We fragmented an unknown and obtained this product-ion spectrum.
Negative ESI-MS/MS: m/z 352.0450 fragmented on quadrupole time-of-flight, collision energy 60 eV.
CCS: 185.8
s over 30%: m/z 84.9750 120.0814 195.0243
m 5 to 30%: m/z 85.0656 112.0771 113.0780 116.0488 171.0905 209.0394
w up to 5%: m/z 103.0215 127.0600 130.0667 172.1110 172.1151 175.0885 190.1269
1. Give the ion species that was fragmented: [M-H]-
2. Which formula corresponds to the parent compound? C14H15N3O4S2
3. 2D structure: CC1Cc2cc(S(N)(=O)=O)ccc2N1Cc1csc([N+](=O)[O-])c1
